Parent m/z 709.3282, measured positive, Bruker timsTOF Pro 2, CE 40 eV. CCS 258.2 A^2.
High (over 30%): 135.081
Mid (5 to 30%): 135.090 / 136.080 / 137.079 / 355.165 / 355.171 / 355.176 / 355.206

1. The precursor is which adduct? [2M+H]+
2. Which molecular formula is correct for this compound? C17H26N2O4S
3. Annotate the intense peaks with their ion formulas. 136.080 C5H14NOS+, 135.090 C8H11N2+, 135.081 C9H11O+
4. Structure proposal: O=C(CC1CS(=O)(=O)CCN1C)N(C)Cc1ccc(OC)c(C)c1
5. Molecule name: N-[(4-methoxy-3-methylphenyl)methyl]-N-methyl-2-(4-methyl-1,1-dioxo-1lambda6-thiomorpholin-3-yl)acetamide
